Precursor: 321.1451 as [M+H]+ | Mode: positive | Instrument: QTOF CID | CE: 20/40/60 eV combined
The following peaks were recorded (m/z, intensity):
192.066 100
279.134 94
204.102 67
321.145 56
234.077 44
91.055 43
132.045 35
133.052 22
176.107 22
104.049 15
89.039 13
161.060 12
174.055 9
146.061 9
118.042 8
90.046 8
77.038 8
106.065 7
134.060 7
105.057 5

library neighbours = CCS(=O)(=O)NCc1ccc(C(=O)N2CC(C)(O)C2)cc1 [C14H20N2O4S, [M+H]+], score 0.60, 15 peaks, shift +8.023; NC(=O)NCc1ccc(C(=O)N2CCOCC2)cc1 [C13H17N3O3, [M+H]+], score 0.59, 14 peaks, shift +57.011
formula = C16H20N2O5
precursor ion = C16H21N2O5+
name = ({[4-(morpholine-4-carbonyl)phenyl]methyl}carbamoyl)methyl acetate
smiles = CC(=O)OCC(=O)NCc1ccc(C(=O)N2CCOCC2)cc1
